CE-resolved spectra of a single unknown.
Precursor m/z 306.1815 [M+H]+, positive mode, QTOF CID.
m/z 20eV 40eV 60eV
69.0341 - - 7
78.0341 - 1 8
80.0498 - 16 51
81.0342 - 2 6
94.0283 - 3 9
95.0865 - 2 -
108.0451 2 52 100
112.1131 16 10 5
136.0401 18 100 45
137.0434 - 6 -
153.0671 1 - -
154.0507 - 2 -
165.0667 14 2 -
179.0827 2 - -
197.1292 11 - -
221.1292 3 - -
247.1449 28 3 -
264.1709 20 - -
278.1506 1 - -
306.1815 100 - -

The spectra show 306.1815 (C16H24N3O3+) as the strongest signal at low energy, with 108.0451 (C6H6NO+) taking its place at high energy.
fragments: 264.1709 C14H22N3O2+, 247.1449 C14H19N2O2+, 197.1292 C10H17N2O2+, 165.0667 C8H9N2O2+, 136.0401 C7H6NO2+, 112.1131 C7H14N+, 108.0451 C6H6NO+, 80.0498 C5H6N+
formula: C16H23N3O3
smiles: CC(=O)NC(C)C1CCN(C(=O)c2ncoc2C2CC2)CC1
